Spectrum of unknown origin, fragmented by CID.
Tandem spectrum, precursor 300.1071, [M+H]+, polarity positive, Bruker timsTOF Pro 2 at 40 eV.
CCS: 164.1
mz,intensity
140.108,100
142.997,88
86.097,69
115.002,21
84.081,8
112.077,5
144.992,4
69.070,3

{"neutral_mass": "299.0991", "precursor_ion": "C14H19FNO3S+", "fragments": "142.997 C6H4FOS+, 140.108 C8H14NO+, 115.002 C5H4FS+, 86.097 C5H12N+, 84.081 C5H10N+", "diagnostic_ions": "84.081 = tetrahydropyridinium (piperidine type)", "formula": "C14H18FNO3S", "rdbe": "6", "groups": "amide; benzene ring; piperidine; aryl fluoride", "name": "3-(2-fluorobenzenesulfonyl)-1-(piperidin-1-yl)propan-1-one", "smiles": "O=C(CCS(=O)(=O)c1ccccc1F)N1CCCCC1"}
